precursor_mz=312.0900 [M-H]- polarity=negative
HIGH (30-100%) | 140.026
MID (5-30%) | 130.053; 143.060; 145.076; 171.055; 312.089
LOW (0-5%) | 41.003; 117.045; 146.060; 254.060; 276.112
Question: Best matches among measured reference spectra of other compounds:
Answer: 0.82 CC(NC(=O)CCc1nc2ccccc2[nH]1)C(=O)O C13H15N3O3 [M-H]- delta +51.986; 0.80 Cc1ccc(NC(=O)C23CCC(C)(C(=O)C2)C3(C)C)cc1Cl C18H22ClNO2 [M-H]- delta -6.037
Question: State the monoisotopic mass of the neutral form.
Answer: 313.0982
Question: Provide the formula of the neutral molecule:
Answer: C17H16ClN3O
Question: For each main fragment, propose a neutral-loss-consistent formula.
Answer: 171.055 C10H7N2O-; 143.060 C9H7N2-; 130.053 C8H6N2-
Question: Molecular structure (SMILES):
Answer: Cc1ccc(NC(=O)CCc2ccc3nc[nH]c3c2)cc1Cl
Question: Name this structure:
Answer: 3-(1H-1,3-BENZODIAZOL-5-YL)-N-(3-CHLORO-4-METHYLPHENYL)PROPANAMIDE
Question: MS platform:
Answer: Orbitrap ID-X
Question: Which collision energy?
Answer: NCE 45
